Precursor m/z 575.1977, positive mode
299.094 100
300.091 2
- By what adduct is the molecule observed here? [2M+Na]+
- Molecular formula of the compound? C13H16N4OS
- Fragment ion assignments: 299.094 C13H16N4NaOS+
- Which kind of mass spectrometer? Bruker timsTOF Pro 2
- CE: 20 eV
- CCS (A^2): 287.0
